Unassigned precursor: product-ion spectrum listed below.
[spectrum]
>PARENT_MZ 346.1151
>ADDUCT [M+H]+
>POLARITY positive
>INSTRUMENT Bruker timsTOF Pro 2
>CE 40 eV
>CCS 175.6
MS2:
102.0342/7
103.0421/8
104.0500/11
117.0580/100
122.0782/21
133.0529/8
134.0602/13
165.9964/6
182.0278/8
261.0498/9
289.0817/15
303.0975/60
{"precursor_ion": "C13H18F2N5O2S+", "formula": "C13H17F2N5O2S", "rdbe": "7", "smiles": "c1c(-c2nnnn2C)cccc1S(=O)(=O)N(CCC)CC(F)F"}
